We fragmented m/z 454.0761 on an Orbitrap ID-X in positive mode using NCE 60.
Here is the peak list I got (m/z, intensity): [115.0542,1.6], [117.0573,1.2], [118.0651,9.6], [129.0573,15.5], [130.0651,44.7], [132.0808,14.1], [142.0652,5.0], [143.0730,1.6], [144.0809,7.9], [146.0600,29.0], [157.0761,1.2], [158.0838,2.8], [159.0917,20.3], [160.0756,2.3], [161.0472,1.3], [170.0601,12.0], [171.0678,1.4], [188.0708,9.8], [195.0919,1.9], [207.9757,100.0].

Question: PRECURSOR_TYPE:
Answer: [M+H]+
Question: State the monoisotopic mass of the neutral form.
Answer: 453.0688
Question: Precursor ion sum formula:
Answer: C22H21BrN3O3+
Question: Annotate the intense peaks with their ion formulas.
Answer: 207.9757 C9H7BrN+, 159.0917 C10H11N2+, 130.0651 C9H8N+
Question: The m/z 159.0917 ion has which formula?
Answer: C10H11N2+
Question: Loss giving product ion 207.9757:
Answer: C13H14N2O3
Question: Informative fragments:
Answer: 159.0917 = tryptophan immonium, 130.0651 = indolylmethyl (quinolinium)
Question: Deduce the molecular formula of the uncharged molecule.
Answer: C22H20BrN3O3
Question: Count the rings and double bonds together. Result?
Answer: 14
Question: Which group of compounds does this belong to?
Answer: Carboxylic acids and derivatives
Question: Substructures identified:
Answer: carboxylic acid; amide; benzene ring; indole; aryl bromide
Question: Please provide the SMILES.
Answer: O=C(CCn1ccc2ccc(Br)cc21)NC(Cc1c[nH]c2ccccc12)C(=O)O
